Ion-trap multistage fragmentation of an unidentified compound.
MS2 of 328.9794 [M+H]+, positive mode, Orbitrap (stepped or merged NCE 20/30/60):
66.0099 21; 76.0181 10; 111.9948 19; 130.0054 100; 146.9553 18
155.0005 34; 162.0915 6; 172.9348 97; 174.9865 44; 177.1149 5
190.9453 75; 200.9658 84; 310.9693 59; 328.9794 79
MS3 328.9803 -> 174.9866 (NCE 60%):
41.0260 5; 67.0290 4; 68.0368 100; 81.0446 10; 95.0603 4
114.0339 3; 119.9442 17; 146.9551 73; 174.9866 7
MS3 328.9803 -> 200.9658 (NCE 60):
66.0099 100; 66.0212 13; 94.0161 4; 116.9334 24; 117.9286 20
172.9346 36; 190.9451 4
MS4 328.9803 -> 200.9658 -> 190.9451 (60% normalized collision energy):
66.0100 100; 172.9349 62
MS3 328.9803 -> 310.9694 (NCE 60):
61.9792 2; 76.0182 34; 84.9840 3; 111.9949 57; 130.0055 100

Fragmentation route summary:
C11H11BrClN4O+ -(C6H3ClN2O)-> C5H8BrN2+
C11H11BrClN4O+ -(C5H5ClN2)-> C6H6BrN2O+
C11H11BrClN4O+ -(H2O)-> C11H9BrClN4+
1. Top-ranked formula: C11H10BrClN4O
2. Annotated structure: CCn1ncc(Br)c1C(=O)Nc1ccc(Cl)cn1
